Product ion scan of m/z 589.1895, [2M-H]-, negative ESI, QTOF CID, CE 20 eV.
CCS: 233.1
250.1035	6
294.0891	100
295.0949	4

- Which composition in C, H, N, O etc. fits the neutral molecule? C15H18ClNO3
- Formula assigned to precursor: C30H35Cl2N2O6-
- Top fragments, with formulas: 294.0891 C15H17ClNO3-
- Substructures: carboxylic acid; amide; benzene ring; piperidine; aryl chloride
- Can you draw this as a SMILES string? Cc1cccc(C(=O)N2CCCCC2CC(=O)O)c1Cl
